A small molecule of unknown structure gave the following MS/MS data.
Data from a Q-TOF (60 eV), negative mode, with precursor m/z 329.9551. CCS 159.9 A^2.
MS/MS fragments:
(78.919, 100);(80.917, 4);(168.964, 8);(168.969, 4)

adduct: [M-H]-
neutral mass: 330.9626
precursor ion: C10H9BrN3O3S-
fragments: 168.964 C7H6Br-; 78.919 Br-
diagnostic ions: 78.919 = bromide
formula: C10H10BrN3O3S
rdbe: 7
groups: sulfonamide, benzene ring, aryl bromide
smiles: Cc1cc(Br)ccc1S(=O)(=O)Nc1nonc1C
